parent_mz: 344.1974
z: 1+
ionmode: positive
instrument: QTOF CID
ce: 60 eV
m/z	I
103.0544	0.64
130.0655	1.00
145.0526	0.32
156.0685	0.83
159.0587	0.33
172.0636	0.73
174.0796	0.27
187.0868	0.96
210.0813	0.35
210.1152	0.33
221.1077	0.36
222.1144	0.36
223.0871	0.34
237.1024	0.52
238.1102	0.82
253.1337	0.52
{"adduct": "[M+H]+", "candidate_formulas": "C19H25N3O3 (+1.5 ppm), C16H26FN3O4 (-1.8 ppm), C11H29N5O5S (+3.4 ppm), C11H30ClN7OS (-5.8 ppm); 39 CHNOPSFCl formulas within 10 ppm", "formula": "C19H25N3O3", "precursor_ion": "C19H26N3O3+", "rdbe": "9", "smiles": "COc1cccc2c(N3CCCC(O)(CC(=O)N(C)C)C3)nccc12"}
